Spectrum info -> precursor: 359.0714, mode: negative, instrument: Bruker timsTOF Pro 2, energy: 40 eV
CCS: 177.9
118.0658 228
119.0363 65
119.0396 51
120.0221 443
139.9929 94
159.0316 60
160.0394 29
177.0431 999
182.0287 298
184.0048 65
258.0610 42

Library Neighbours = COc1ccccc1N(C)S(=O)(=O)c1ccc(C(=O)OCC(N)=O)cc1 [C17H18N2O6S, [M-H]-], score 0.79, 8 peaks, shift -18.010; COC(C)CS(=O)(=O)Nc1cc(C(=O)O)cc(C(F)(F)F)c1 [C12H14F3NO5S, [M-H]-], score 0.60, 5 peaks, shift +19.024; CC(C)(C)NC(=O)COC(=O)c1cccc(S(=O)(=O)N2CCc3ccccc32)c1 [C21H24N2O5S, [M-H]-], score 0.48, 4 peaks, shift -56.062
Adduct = [M-H]-
Formula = C17H16N2O5S
Precursor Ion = C17H15N2O5S-
Smiles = c1(C(=O)OCC(N)=O)cccc(S(=O)(=O)N2CCc3ccccc32)c1
